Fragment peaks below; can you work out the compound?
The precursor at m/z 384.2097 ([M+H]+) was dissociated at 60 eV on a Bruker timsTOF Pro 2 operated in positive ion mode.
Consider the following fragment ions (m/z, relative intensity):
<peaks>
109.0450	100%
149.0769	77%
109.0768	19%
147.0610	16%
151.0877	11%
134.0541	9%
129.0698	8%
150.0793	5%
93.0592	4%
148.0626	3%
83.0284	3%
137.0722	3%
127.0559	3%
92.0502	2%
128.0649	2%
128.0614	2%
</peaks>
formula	C22H26FN3O2
smiles	CCN(CC(=O)Nc1ccc(NC(C)=O)cc1)C1CCCc2ccc(F)cc21
